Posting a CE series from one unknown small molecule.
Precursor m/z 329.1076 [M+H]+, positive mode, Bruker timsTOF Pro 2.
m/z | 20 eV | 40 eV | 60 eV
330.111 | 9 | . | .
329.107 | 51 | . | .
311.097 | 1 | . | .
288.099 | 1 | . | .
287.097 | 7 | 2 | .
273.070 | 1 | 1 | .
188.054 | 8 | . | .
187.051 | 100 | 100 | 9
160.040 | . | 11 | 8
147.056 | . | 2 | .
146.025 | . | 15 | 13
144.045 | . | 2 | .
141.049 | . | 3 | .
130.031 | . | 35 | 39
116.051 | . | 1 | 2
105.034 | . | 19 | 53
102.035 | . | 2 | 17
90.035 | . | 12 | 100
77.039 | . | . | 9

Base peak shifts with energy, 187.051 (C10H7N2O2+) first, then 90.035 (C6H4N+) at the top of the ramp.
{"fragments": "187.051 C10H7N2O2+; 105.034 C7H5O+; 102.035 C7H4N+; 90.035 C6H4N+", "formula": "C16H16N4O2S", "name": "N-(4-ethyl-5-methyl-1,3-thiazol-2-yl)-2-(5-methyl-1,3,4-oxadiazol-2-yl)benzamide", "smiles": "CCc1nc(NC(=O)c2ccccc2-c2nnc(C)o2)sc1C"}
